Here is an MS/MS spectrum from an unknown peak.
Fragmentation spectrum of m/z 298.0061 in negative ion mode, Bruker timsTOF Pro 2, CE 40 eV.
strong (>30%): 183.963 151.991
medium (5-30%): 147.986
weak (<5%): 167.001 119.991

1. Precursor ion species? [M-H]-
2. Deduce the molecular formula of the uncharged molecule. C11H10ClN3O3S
3. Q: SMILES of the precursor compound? NC(=O)NC(=O)CCSc1nc2ccc(Cl)cc2o1
